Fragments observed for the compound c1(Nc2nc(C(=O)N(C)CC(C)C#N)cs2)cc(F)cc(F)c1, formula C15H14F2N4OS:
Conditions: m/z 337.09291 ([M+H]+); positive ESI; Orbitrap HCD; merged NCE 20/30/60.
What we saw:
257.01908=100
170.99483=20
140.03053=20
211.01357=19
337.09319=16
184.00266=12
169.98709=9
71.99012=7
